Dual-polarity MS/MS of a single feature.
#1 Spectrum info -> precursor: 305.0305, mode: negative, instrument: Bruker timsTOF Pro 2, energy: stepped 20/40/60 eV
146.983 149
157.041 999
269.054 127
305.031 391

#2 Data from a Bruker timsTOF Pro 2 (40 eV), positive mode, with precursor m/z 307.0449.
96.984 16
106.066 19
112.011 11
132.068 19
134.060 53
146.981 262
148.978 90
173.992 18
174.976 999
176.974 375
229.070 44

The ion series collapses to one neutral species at 306.0378 from 305.0305 as [M-H]-; 306.0376 from 307.0449 as [M+H]+.
formula	C15H9ClF2N2O
fragments	from the [M-H]- precursor, 269.054 C15H7F2N2O-; 157.041 C9H5N2O-; 146.983 C6H2ClF2-
smiles	N#CCc1ccccc1NC(=O)c1cc(F)c(F)cc1Cl
name	2-chloro-N-[2-(cyanomethyl)phenyl]-4,5-difluorobenzamide
